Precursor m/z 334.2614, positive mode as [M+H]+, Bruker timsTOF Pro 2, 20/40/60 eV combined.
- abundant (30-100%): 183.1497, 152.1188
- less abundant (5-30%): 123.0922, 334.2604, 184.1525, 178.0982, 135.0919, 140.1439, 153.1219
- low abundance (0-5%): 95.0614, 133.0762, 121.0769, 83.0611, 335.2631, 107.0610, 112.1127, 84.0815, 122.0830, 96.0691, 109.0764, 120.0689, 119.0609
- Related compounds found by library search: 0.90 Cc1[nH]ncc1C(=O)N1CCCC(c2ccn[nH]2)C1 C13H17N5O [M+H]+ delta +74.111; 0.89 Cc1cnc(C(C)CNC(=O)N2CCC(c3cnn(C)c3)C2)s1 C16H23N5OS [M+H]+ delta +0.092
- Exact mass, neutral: 333.2529
- Top-ranked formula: C18H31N5O
- What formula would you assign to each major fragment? 183.1497 C10H19N2O+, 152.1188 C8H14N3+, 123.0922 C7H11N2+
- Assigned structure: n1ccn(C)c1C1CCN(C(=O)NCCC2CCN(CC)CC2)C1
